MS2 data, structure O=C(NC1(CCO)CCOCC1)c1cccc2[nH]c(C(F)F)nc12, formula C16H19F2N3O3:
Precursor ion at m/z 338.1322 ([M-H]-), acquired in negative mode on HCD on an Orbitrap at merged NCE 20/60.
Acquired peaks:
+++ (30-100%):
338.1321 [C16H18F2N3O3-]
++ (5-30%):
41.9981 [CNO-] 147.0357 [C8H4FN2-] 190.0414 210.0476
+ (0-5%):
117.0453 [C7H5N2-] 127.0296 [C8H3N2-] 145.0401 [C8H5N2O-] 167.0419 [C8H5F2N2-] 188.0459 192.0572 244.0884
